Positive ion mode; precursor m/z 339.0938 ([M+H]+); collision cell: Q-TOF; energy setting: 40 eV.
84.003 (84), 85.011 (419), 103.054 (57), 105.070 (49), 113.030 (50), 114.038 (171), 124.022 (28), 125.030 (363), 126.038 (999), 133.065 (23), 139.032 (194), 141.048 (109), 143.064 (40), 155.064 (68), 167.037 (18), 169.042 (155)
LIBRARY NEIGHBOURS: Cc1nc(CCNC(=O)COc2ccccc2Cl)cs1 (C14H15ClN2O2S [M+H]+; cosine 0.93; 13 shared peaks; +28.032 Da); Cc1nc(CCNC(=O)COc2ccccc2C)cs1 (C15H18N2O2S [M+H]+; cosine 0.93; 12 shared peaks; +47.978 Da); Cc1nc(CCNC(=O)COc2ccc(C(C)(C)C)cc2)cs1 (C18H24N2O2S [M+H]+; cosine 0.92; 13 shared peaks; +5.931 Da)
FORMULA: C16H19ClN2O2S
PRECURSOR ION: C16H20ClN2O2S+
FRAGMENTS: 169.042 C9H10ClO+; 139.032 C8H8Cl+; 126.038 C6H8NS+; 125.030 C6H7NS+; 114.038 C5H8NS+
GROUPS: amide; benzene ring; thiazole; aryl chloride
SMILES: C(=O)(COc1cc(C)c(Cl)c(C)c1)NCCc1csc(C)n1
NAME: 2-(4-chloro-3,5-dimethylphenoxy)-N-[2-(2-methyl-1,3-thiazol-4-yl)ethyl]acetamide
